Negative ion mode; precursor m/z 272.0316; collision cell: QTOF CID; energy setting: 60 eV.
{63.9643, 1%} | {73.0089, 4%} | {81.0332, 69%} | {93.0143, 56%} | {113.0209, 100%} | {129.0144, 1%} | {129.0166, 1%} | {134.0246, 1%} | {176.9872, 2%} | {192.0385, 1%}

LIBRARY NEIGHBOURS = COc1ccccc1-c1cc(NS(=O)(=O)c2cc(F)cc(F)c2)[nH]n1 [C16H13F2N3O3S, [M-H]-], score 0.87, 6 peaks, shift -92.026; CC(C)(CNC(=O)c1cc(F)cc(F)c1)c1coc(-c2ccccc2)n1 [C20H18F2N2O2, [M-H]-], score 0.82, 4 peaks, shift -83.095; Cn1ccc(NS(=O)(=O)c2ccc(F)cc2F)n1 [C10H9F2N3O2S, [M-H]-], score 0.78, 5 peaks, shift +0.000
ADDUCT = [M-H]-
NEUTRAL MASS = 273.0384
FORMULA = C10H9F2N3O2S
FRAGMENTS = 113.0209 C6H3F2-, 93.0143 C6H2F-, 73.0089 C6H-
SMILES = Cn1ccc(NS(=O)(=O)c2ccc(F)c(F)c2)n1
NAME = 3,4-difluoro-N-(1-methyl-1H-pyrazol-3-yl)benzene-1-sulfonamide
